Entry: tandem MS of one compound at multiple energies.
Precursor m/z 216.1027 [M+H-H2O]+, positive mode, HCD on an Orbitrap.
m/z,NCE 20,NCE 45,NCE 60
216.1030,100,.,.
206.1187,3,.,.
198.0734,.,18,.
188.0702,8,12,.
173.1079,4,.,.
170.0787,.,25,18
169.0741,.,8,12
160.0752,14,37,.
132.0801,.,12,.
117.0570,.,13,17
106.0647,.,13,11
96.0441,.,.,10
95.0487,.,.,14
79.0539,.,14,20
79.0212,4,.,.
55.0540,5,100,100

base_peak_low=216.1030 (C13H14NO2+); base_peak_high=55.0540 (C4H7+)
Which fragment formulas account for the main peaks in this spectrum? 188.0702 C11H10NO2+, 160.0752 C10H10NO+, 132.0801 C9H10N+, 117.0570 C8H7N+, 106.0647 C7H8N+, 96.0441 C5H6NO+, 95.0487 C6H7O+, 79.0539 C6H7+
Which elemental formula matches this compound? C13H15NO3
Write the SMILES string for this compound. Cc1ccc(C(=O)O)cc1NC(=O)C1CCC1
